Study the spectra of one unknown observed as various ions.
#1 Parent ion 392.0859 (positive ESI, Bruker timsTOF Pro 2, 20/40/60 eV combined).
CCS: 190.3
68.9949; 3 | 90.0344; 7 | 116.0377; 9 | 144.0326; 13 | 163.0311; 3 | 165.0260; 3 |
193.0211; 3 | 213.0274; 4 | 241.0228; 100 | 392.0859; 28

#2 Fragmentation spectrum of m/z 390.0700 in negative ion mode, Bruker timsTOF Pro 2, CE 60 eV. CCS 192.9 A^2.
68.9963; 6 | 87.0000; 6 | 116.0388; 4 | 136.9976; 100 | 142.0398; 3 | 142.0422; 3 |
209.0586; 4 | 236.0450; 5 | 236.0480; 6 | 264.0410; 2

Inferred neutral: 391.0786 from 392.0859 as [M+H]+; 391.0773 from 390.0700 as [M-H]-
What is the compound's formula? C18H12F3N3O4
Peak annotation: from the [M-H]- precursor, 136.9976 C3F3N2O-; 68.9963 CF3-
Deduced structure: O=C(Nc1cccc2c1OCCO2)c1ccc(-c2noc(C(F)(F)F)n2)cc1
